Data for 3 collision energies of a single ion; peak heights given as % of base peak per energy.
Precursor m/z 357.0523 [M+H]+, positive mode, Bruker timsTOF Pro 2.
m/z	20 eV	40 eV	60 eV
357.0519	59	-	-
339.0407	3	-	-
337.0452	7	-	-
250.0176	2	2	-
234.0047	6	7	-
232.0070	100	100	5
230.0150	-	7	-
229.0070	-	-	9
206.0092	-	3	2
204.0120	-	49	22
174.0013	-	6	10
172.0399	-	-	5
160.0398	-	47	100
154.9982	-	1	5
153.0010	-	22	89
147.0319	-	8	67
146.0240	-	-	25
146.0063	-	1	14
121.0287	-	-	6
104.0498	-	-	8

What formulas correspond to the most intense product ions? 232.0070 C11H6NO3S+
Which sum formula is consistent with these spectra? C15H11F3N2O3S
In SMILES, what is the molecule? O=C(NC1CC1C(F)(F)F)c1csc(-c2ccc3c(c2)OCO3)n1
